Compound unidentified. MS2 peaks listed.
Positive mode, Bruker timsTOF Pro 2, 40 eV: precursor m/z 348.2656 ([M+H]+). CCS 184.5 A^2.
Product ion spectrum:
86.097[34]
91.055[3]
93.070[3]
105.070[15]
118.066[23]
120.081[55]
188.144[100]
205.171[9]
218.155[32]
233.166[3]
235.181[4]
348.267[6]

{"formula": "C20H33N3O2", "smiles": "CC1CN(Cc2ccccc2CNC(=O)C(N)C(C)(C)C)CC(C)O1"}
